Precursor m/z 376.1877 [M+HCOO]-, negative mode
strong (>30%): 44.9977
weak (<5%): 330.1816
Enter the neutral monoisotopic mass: 331.1896. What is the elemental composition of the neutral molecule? C18H25N3O3. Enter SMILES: O=C(NCc1cccc(N2CCCC2=O)c1)N1CCCC(CO)C1. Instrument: Orbitrap ID-X. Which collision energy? NCE 20%.
